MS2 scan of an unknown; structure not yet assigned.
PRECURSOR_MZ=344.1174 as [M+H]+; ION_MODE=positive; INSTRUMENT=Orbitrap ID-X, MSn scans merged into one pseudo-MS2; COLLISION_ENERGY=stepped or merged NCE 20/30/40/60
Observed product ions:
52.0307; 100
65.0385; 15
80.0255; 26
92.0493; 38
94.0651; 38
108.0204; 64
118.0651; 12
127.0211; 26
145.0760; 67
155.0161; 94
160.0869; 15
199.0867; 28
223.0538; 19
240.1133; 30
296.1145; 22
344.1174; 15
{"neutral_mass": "343.1103", "precursor_ion": "C16H18N5O2S+", "fragments": "296.1145 C15H14N5O2+, 155.0161 C7H7O2S+, 127.0211 C6H7OS+, 108.0204 C6H4O2+, 94.0651 C6H8N+, 92.0493 C6H6N+, 80.0255 C5H4O+, 52.0307 C4H4+", "neutral_losses": "CH4S (methanethiol) to 296.1145", "formula": "C16H17N5O2S", "rdbe": "11", "groups": "amide; thioether; pyridine; furan", "smiles": "c1(C)c(NC(=O)c2ccc(CSC)o2)nnn1Cc1ccncc1"}
